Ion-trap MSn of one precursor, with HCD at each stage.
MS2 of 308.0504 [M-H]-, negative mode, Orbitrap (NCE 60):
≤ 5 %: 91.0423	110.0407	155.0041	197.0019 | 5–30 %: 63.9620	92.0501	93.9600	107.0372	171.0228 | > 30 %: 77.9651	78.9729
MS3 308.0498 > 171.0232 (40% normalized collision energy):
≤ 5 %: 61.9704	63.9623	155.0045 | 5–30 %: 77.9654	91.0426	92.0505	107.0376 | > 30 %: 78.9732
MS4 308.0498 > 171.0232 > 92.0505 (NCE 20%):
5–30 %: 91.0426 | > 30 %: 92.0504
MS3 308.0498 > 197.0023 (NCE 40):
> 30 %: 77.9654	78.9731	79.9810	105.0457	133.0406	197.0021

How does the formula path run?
C13H11FN3O3S- -(C7H4FNO)-> C6H7N2O2S- -(HNO2S)-> C6H6N-
C13H11FN3O3S- -(C6H6FN)-> C7H5N2O3S-
Q: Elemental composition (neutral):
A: C13H12FN3O3S
Q: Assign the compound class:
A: Benzene and substituted derivatives / Benzenesulfonamides
Q: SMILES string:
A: NS(=O)(=O)c1ccc(NC(=O)Nc2ccc(F)cc2)cc1
